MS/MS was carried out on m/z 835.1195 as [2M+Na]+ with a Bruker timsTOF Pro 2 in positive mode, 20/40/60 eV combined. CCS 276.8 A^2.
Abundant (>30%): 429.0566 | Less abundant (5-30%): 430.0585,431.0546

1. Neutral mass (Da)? 406.0657
2. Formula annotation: C18H18N2O5S2
